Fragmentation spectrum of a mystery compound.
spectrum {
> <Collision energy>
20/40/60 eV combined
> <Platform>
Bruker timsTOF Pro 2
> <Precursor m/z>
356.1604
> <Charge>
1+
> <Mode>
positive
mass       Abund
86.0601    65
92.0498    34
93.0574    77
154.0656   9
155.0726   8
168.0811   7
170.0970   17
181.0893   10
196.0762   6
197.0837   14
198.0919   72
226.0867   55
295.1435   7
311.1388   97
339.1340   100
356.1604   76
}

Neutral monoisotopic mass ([M+H]+): 356.1604 - 1.0073 = 355.1531 Da
Of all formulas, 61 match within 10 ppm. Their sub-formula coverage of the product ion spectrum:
C19H21N3O4 -0.2 ppm, 100%
C10H23FN7O4P -0.5 ppm, 100%
C13H22N7O3P +2.7 ppm, 99%
C12H18FN9O3 +4.1 ppm, 100%
Tie-break: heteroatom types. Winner C19H21N3O4 (-0.2 ppm, RDBE 11); runner-up C12H18FN9O3 needs more element kinds.
Product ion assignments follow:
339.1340 C19H19N2O4+, loss of ammonia (H3N)
311.1388 C18H19N2O3+, loss of formamide (or NH3 + CO) (CH3NO)
198.0919 C13H12NO+, loss of C6H10N2O3
93.0574 C6H7N+, loss of C13H15N2O4
86.0601 C4H8NO+, loss of C15H14N2O3
These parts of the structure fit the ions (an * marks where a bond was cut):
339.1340 *C(=O)C1COCCN1C(=O)Cc1cccc(OCc2cccnc2)c1
311.1388 *C1COCCN1C(=O)Cc1cccc(OCc2cccnc2)c1
198.0919 *Cc1cccc(OCc2cccnc2)c1
93.0574 *Cc1cccnc1
Output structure c1c(CC(=O)N2CCOCC2C(N)=O)cccc1OCc1cccnc1, formula C19H21N3O4.
